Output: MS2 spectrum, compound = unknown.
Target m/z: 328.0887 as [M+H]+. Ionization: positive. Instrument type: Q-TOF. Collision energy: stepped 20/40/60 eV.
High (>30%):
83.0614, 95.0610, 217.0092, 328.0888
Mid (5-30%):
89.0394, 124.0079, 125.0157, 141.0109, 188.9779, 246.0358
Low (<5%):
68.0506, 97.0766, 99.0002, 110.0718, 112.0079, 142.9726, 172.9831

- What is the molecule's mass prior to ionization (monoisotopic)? 327.0808
- The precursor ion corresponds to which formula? C14H19ClN3O2S+
- Key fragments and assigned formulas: 246.0358 C10H13ClNO2S+, 217.0092 C9H10ClO2S+, 188.9779 C7H6ClO2S+, 125.0157 C7H6Cl+, 124.0079 C7H5Cl+, 95.0610 C5H7N2+, 89.0394 C7H5+, 83.0614 C4H7N2+
- Peak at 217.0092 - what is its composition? C9H10ClO2S+
- Identify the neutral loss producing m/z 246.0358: C4H6N2
- Class-specific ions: 125.0157 = chlorobenzyl
- Formula: C14H18ClN3O2S
- rdbe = 7
- Predicted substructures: secondary amine; benzene ring; pyrazole; aryl chloride
- SMILES: c1(CNCc2cnn(C)c2)cc(Cl)cc(S(=O)(=O)CC)c1
